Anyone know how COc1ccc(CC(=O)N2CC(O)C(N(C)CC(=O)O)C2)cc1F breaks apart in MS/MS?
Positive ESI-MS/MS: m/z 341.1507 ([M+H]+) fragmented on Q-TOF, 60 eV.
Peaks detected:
68.0501 85
77.0391 180
86.0607 41
91.0549 36
96.0372 79
102.0557 29
105.0340 149
109.0452 68
114.0553 31
124.0324 49
139.0557 999
CCS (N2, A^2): 177.6
